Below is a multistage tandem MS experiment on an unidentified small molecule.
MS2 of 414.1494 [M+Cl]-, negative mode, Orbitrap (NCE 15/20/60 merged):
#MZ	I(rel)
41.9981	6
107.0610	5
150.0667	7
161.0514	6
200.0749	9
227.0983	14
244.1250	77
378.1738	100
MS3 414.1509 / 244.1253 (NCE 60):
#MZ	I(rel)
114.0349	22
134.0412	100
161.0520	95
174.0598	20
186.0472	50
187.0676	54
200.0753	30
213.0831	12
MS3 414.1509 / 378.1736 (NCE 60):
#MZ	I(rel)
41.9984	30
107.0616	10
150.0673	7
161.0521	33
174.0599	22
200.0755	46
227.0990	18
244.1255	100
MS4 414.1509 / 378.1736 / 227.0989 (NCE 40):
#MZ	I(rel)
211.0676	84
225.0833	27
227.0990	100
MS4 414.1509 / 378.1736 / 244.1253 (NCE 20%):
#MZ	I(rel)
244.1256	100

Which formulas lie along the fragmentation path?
C21H22ClFN5O-, minus C7H7ClN2O gives C14H15FN3-
C21H22ClFN5O-, minus ClH gives C21H21FN5O-, minus C7H9N3O gives C14H12FN2-
C21H22ClFN5O-, minus ClH gives C21H21FN5O-, minus C7H6N2O gives C14H15FN3-
{"formula": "C21H22FN5O", "smiles": "O=C(CCc1cncnc1)N1CCCCC1c1ncc(-c2cccc(F)c2)[nH]1"}
